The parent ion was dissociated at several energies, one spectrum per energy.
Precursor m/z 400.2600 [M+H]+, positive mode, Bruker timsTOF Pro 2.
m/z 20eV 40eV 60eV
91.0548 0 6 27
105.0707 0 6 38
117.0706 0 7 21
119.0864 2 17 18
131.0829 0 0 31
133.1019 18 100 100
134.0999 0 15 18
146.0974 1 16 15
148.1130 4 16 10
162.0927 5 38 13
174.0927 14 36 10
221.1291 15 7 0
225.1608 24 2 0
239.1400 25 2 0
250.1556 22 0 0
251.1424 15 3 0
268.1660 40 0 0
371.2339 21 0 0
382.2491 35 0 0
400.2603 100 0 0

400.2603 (C23H34N3O3+) rules the low-energy spectrum, and 133.1019 (C10H13+) rules the high-energy one.
fragments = 382.2491 C23H32N3O2+; 371.2339 C22H31N2O3+; 268.1660 C13H22N3O3+; 250.1556 C13H20N3O2+; 239.1400 C12H19N2O3+; 225.1608 C12H21N2O2+; 221.1291 C12H17N2O2+; 174.0927 C11H12NO+
formula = C23H33N3O3
smiles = c1c(C)cc(C)cc1C(C)NC(=O)C12CC(CNC(C)=O)(C1)OC21CCNCC1
